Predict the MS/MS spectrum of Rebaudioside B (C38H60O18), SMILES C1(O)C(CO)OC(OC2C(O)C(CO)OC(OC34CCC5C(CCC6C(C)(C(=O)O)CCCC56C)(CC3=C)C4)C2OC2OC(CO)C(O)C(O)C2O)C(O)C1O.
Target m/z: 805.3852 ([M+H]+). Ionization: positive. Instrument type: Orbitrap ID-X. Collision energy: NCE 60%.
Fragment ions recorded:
strong (>30%): 85.0280 [C4H5O2+]
medium (5-30%): 97.0280 [C5H5O2+] 69.0331 [C4H5O+] 127.0386 [C6H7O3+] 61.0281 [C2H5O2+] 109.0280 [C6H5O2+] 81.0331 [C5H5O+] 145.0492 [C6H9O4+] 57.0332 [C3H5O+]
weak (<5%): 91.0386 [C3H7O3+] 73.0280 [C3H5O2+] 99.0437 [C5H7O2+]
